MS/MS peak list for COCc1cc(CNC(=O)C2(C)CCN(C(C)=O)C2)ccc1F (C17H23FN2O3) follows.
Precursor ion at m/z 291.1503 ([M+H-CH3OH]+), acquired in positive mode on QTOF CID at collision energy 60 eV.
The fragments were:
strong (>30%): 123.060 [C8H8F+] 82.066 [C5H8N+] 173.074
medium (5-30%): 122.052 [C8H7F+] 84.084
Collision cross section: 155.6
